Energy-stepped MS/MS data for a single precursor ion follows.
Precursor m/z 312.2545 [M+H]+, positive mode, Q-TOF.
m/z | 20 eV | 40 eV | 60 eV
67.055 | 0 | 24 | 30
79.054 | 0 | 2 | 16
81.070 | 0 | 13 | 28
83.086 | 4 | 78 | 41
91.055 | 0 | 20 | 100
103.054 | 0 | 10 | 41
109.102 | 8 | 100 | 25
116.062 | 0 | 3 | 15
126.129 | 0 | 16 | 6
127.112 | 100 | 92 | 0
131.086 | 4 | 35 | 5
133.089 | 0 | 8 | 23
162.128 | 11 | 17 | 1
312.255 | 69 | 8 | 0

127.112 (C8H15O+) dominates at low energy and 91.055 (C7H7+) at high energy.
- What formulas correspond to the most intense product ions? 162.128 C11H16N+; 133.089 C9H11N+; 127.112 C8H15O+; 126.129 C8H16N+; 109.102 C8H13+; 103.054 C8H7+; 91.055 C7H7+; 83.086 C6H11+
- Formula: C18H33NO3
- SMILES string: CC(C)(C(=O)N1CCCCC(CCOC)C1)C1CCOCC1
- Chemical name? 1-[3-(2-methoxyethyl)azepan-1-yl]-2-methyl-2-(oxan-4-yl)propan-1-one
